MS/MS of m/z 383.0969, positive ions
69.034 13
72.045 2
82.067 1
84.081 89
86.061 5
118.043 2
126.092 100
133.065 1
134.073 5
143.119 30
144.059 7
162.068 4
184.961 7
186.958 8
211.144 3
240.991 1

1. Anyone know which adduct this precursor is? [M+H]+
2. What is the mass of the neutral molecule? 382.0892
3. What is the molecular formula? C17H23BrN2O3
4. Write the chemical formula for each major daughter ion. 184.961 C7H6BrO+, 143.119 C7H15N2O+, 126.092 C7H12NO+, 84.081 C5H10N+, 69.034 C4H5O+
5. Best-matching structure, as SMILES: CC(=O)N1CCC(NC(=O)CCCOc2ccc(Br)cc2)CC1
6. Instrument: Bruker timsTOF Pro 2
7. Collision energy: 40 eV
8. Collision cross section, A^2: 181.2
